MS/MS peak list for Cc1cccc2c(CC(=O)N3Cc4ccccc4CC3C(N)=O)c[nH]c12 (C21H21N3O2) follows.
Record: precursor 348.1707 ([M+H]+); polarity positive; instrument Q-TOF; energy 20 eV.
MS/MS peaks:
303.1505 (100%)
132.0816 (51%)
331.1481 (15%)
303.1062 (5%)
